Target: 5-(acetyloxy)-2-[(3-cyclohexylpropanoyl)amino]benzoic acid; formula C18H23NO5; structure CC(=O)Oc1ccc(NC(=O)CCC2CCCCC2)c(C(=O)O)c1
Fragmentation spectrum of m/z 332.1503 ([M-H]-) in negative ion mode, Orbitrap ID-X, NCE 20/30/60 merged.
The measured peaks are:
weak (≤ 5 %): [108.0448 [C6H6NO-]]
medium (5–30 %): [245.1412; 194.0452 [C9H8NO4-]; 137.0966 [C9H13O-]]
strong (> 30 %): [332.1498 [C18H22NO5-]; 288.1603 [C17H22NO3-]; 150.0555 [C8H8NO2-]; 134.0240 [C7H4NO2-]; 107.0370 [C6H5NO-]]
